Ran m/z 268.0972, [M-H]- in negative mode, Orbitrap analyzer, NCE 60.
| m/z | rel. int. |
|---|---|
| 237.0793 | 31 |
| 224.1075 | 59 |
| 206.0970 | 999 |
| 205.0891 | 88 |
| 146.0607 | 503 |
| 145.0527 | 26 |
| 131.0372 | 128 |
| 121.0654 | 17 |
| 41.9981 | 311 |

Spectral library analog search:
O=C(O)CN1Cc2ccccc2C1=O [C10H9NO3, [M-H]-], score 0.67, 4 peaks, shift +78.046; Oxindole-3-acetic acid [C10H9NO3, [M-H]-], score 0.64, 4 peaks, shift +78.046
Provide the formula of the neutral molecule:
C16H15NO3
What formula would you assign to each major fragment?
206.0970 C15H12N-, 146.0607 C9H8NO-, 41.9981 CNO-
Hallmark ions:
41.9981 = cyanate
What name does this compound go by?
Ftaxilide
SMILES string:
Cc1cccc(C)c1NC(=O)c1ccccc1C(=O)O
